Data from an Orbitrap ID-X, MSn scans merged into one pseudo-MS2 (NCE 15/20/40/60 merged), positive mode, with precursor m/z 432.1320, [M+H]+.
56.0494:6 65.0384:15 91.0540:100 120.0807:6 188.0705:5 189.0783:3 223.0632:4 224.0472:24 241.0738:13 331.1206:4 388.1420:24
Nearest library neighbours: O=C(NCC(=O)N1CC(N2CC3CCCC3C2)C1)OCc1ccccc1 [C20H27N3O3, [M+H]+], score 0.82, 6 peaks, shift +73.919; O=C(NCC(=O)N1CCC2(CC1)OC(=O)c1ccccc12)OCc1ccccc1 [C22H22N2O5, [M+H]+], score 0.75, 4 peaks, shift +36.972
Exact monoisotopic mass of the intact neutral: 431.1248
Formula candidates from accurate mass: C21H22ClN3O5 (-0.2 ppm), C13H26ClN5O7S (+1.3 ppm), C16H23Cl2N7O3 (+1.8 ppm), C13H25F4NO8S (+2.4 ppm), C10H24ClF2N5O9 (+3.9 ppm); 111 CHNOPSFCl formulas within 5 ppm
Write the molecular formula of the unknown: C21H22ClN3O5
What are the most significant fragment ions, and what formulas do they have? 388.1420 C20H23ClN3O3+, 224.0472 C11H11ClNO2+, 91.0540 C7H7+
SMILES: O=C(CNC(=O)OCc1ccccc1)NCCN1Cc2cc(Cl)ccc2OCC1=O
